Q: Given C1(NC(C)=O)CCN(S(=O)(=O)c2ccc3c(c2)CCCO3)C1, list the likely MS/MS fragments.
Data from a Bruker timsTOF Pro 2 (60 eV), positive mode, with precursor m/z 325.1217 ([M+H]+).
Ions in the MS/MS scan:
77.039  750
79.055  568
103.055  666
105.034  444
105.070  1000
133.065  400
149.060  258
161.072  123
